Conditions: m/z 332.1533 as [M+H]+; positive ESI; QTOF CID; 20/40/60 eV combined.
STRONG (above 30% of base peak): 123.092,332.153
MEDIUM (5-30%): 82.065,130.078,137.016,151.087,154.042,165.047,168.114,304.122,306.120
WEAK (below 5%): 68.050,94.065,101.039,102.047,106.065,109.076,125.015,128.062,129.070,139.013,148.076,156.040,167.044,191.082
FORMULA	C18H22ClN3O
SMILES	C(C(=O)NC1(c2ccc(Cl)cc2)CCC1)c1c(C)nn(C)c1C
NAME	N-[1-(4-chlorophenyl)cyclobutyl]-2-(1,3,5-trimethyl-1H-pyrazol-4-yl)acetamide
